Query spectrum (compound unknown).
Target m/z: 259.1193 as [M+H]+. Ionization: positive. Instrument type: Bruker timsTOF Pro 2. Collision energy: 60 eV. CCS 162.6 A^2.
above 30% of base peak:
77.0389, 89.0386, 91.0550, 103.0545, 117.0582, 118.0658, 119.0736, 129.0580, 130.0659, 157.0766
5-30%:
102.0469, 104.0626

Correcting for [M+H]+, the parent compound comes out at 259.1193 - 1.0073 = 258.1120 Da.
Got 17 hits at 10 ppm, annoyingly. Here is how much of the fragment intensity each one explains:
C13H14N4O2 +1.3 ppm, 100%
C10H15FN4O3 -3.1 ppm, 84%
C8H15ClN8 +4.7 ppm, 77%
C11H19N2O3P -5.1 ppm, 84%
The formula C13H14N4O2 best accounts for the observed fragments, at +1.3 ppm and RDBE 9.
Observed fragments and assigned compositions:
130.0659 C9H8N+, loss of C4H7N3O2
129.0580 C9H7N+, loss of C4H8N3O2
118.0658 C8H8N+, loss of C5H7N3O2
117.0582 C8H7N+, loss of C5H8N3O2
103.0545 C8H7+, loss of C5H8N4O2
91.0550 C7H7+, loss of C6H8N4O2; benzyl/tropylium
77.0389 C6H5+, loss of C7H10N4O2; phenyl
Verdict: c1cc(NCc2nc(C)no2)cc2c1C(=O)NCC2 (formula C13H14N4O2).
